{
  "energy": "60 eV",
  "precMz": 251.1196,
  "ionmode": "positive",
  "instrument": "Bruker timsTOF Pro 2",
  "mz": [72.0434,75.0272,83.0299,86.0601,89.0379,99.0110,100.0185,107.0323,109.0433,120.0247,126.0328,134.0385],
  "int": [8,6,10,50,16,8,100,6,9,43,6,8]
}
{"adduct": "[M+H]+", "formula": "C13H15FN2O2", "smiles": "CCCNC(=O)C(C)Oc1ccc(C#N)c(F)c1"}
